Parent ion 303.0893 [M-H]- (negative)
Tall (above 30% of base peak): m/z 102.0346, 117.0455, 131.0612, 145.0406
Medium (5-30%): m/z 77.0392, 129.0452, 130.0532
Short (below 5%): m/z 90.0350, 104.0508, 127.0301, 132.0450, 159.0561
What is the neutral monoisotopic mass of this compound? 304.0960. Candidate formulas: C17H12N4O2 (+1.8 ppm), C9H16N6O4S (+4.0 ppm), C9H16F4N4OS (-5.0 ppm), C9H17ClN8S (-6.5 ppm); 53 CHNOPSFCl formulas within 10 ppm. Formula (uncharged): C17H12N4O2. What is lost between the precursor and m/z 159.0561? C8H4N2O. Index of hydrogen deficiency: 14. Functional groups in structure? amide, nitrile, benzene ring. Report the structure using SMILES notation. n1cc(=O)n(CC(=O)Nc2ccc(C#N)cc2)c2ccccc12. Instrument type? Bruker timsTOF Pro 2. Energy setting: 60 eV. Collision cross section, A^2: 171.1.
